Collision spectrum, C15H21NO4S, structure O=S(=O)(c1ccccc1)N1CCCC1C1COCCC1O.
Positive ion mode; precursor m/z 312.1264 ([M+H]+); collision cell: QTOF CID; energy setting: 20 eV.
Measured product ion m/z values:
137.0968 / 3 = C9H13O+
141.0016 / 7 = C6H5O2S+
152.1077 / 3 = C9H14NO+
153.1154 / 4 = C9H15NO+
170.0278 / 6 = C7H8NO2S+
210.0590 / 100 = C10H12NO2S+
264.1062 / 8 = C14H18NO2S+
294.1163 / 20 = C15H20NO3S+
312.1270 / 4 = C15H22NO4S+
